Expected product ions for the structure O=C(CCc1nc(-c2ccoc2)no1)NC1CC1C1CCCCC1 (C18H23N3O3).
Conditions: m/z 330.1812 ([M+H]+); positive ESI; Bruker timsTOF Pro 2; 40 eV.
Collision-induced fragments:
	picco 67.055 int. 13 C5H7+
	picco 72.044 int. 4 C3H6NO+
	picco 79.055 int. 13 C6H7+
	picco 80.050 int. 15 C5H6N+
	picco 81.070 int. 89 C6H9+
	picco 82.029 int. 28 C4H4NO+
	picco 84.045 int. 5 C4H6NO+
	picco 92.050 int. 9 C6H6N+
	picco 95.086 int. 5 C7H11+
	picco 100.040 int. 17
	picco 107.061 int. 46 C6H7N2+
	picco 108.045 int. 7 C6H6NO+
	picco 109.040 int. 33 C5H5N2O+
	picco 120.045 int. 53
	picco 123.117 int. 15 C9H15+
	picco 134.049 int. 4 C7H6N2O+
	picco 135.056 int. 100 C7H7N2O+
	picco 140.144 int. 9 C9H18N+
	picco 163.051 int. 68 C8H7N2O2+
	picco 191.045 int. 4 C9H7N2O3+
